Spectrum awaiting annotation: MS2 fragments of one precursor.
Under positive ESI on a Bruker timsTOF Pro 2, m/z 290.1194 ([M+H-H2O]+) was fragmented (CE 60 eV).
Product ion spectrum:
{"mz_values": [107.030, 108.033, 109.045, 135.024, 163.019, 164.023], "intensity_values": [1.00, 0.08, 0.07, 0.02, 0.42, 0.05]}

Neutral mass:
307.1220
Write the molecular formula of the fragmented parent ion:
C16H17FNO3+
Annotation, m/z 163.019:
C9H4FO2+
Neutral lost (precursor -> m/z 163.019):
C7H13NO
Which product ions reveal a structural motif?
109.045 = fluorobenzyl
Proposed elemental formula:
C16H18FNO4
Rings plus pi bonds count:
8
Annotated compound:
2-ethyl-2-{[(7-fluoro-1-benzofuran-2-yl)formamido]methyl}butanoic acid
Can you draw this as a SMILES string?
CCC(CC)(CNC(=O)c1cc2cccc(F)c2o1)C(=O)O
